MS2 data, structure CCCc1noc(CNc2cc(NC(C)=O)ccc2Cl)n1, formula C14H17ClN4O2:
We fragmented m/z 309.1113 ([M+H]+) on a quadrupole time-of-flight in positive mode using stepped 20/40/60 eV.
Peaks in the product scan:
strong (>30%): 155.0380 197.0490
medium (5-30%): 119.0615 120.0691 127.0193
weak (<5%): 92.0508 93.0583
